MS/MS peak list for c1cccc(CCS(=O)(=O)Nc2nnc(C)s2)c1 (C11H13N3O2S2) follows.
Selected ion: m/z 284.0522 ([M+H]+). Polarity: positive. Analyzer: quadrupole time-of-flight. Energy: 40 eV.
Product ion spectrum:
77.039	16	C6H5+
79.055	18	C6H7+
103.055	17	C8H7+
105.071	100	C8H9+
CCS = 154.6
